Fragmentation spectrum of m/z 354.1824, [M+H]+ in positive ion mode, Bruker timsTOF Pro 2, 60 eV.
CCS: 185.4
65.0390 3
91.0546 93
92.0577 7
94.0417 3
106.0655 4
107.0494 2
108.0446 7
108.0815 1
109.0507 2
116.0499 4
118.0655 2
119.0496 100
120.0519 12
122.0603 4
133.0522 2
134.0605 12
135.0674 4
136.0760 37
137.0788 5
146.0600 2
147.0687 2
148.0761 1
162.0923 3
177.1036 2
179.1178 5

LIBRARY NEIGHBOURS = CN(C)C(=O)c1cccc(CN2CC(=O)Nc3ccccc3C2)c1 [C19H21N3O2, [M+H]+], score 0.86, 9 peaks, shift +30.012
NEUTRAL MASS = 353.1739
FORMULA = C20H23N3O3
GROUPS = amide, phenol, aniline nitrogen, benzene ring, piperazine
SMILES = Cc1ccc(C(=O)NCC(=O)N2CCN(c3ccc(O)cc3)CC2)cc1
